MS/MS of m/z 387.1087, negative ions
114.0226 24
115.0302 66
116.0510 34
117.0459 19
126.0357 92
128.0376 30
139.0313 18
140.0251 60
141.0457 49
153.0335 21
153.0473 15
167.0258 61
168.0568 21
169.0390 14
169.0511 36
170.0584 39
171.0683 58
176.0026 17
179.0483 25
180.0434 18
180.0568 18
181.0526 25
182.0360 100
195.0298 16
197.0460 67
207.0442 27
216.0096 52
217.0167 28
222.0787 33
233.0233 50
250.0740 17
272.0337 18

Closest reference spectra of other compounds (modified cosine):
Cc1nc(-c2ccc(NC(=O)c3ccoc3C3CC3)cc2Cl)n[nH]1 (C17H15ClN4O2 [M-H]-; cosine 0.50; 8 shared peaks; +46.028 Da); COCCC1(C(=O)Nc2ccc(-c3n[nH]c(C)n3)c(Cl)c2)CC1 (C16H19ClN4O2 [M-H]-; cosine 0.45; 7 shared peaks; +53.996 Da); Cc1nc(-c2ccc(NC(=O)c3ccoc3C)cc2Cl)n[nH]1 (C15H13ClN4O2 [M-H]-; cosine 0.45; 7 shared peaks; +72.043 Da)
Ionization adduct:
[M-H]-
Mass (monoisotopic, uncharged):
388.1163
Candidate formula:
C16H17ClN8O2
Looking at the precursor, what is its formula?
C16H16ClN8O2-
Moieties:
amide; benzene ring; aryl chloride
Canonical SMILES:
Cc1nc(-c2ccc(NC(=O)c3cn(CC(=O)N(C)C)nn3)cc2Cl)n[nH]1
Instrument:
Bruker timsTOF Pro 2
Energy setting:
60 eV
CCS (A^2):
203.4
